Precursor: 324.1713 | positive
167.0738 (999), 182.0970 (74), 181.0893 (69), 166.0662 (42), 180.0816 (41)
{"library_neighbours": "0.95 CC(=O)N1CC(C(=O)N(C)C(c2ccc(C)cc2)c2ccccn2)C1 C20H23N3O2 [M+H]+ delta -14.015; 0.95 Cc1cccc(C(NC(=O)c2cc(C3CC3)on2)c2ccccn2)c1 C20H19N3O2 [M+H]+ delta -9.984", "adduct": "[M+H]+", "neutral_mass": "323.1634", "formula": "C19H21N3O2", "smiles": "Cc1ccc(C(NC(=O)C2CCCC(=O)N2)c2ccccn2)cc1", "instrument": "Bruker timsTOF Pro 2", "collision_energy": "60 eV"}
